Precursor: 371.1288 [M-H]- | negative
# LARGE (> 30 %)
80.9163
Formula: C19H21ClN4O2. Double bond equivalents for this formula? 11. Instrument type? Orbitrap ID-X. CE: NCE 60.
